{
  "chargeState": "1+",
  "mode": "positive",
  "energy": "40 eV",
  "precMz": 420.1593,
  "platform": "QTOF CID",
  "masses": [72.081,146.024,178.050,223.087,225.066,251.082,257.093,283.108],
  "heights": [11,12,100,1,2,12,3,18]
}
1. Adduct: [M+H]+
2. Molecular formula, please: C20H25N3O5S
3. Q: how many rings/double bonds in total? 10
4. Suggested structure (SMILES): CCN(CC)S(=O)(=O)c1ccc(C)c(NC(=O)c2ccc(NC(=O)OC)cc2)c1
